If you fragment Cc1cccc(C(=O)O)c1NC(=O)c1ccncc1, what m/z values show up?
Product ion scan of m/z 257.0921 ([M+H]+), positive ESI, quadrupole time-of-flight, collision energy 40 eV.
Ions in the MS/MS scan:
BIG PEAKS (> 30 %): m/z 239.0825 [C14H11N2O2+] 211.0874 [C13H11N2O+] 160.0403 [C9H6NO2+]
MID-SIZE PEAKS (5–30 %): m/z 106.0292 [C6H4NO+] 79.0418 [C5H5N+] 104.0497 [C7H6N+] 78.0339 [C5H4N+]
